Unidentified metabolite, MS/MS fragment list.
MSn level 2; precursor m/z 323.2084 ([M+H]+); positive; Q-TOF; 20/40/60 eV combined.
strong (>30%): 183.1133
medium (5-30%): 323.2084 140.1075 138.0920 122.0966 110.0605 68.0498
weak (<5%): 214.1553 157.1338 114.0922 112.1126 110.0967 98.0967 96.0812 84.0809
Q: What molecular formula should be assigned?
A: C16H26N4O3
Q: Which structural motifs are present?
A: tertiary amine; urea; morpholine; pyrrolidine
Q: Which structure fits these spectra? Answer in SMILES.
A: Cc1noc(C)c1CN(C)C(=O)NCC1CN2CCCC2CO1
